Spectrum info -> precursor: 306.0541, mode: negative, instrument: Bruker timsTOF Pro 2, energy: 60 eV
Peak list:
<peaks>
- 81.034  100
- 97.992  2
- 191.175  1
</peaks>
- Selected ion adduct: [M-H]-
- Which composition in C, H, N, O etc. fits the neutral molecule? C15H14ClNO4
- Write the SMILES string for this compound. c1ccc(C(CC(=O)O)NC(=O)c2ccc(C)o2)cc1Cl
